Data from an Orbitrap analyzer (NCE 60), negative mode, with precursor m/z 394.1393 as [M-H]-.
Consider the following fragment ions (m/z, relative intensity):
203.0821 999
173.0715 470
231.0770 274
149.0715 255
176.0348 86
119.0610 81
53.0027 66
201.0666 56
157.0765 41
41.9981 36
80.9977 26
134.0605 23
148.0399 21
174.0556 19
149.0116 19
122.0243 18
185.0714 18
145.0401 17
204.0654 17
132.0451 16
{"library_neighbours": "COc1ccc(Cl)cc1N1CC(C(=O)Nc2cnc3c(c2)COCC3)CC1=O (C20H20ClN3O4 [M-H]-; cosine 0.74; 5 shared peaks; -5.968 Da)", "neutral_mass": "395.1481", "formula": "C21H21N3O5", "fragments": "231.0770 C12H11N2O3-; 203.0821 C11H11N2O2-; 176.0348 C9H6NO3-; 173.0715 C10H9N2O-; 149.0715 C8H9N2O-", "groups": "amide, lactam, benzene ring, pyridine", "smiles": "O=C(Nc1cnc2c(c1)COCC2)C1CC(=O)N(c2ccc3c(c2)OCCO3)C1"}
